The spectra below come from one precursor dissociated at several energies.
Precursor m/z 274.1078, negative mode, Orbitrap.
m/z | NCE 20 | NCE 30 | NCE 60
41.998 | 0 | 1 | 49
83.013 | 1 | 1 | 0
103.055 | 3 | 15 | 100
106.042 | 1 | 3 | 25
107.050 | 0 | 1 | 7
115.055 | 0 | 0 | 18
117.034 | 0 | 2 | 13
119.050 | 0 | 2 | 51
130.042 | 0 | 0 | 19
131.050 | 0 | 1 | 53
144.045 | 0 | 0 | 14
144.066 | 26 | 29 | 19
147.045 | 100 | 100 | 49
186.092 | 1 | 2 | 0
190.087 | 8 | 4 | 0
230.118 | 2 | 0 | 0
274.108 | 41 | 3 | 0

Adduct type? [M-H]-. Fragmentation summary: 144.066 C6H10NO3-; 144.045 C9H6NO-; 131.050 C9H7O-; 130.042 C9H6O-; 119.050 C8H7O-; 117.034 C8H5O-; 115.055 C9H7-; 103.055 C8H7-. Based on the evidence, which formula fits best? C15H17NO4. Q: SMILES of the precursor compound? C(=O)(C1Cc2ccccc21)N1CCOC(CC(=O)O)C1.
